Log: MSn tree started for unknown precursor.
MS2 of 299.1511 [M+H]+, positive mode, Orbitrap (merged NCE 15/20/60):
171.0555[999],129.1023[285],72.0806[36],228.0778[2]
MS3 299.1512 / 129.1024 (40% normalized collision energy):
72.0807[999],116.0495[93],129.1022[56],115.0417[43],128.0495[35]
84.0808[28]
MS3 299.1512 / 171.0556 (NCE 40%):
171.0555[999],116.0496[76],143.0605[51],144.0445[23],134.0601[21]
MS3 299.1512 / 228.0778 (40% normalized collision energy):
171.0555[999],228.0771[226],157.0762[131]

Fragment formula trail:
C16H19N4O2+, minus C10H6N2O gives C6H13N2O+
C16H19N4O2+, minus C6H12N2O gives C10H7N2O+
C16H19N4O2+, minus C4H9N gives C12H10N3O2+
1. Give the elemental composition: C16H18N4O2
2. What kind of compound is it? Amino acids, peptides, and analogues
3. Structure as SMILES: O=C(NCC(=O)N1CCCC1)Nc1ccc2cnccc2c1
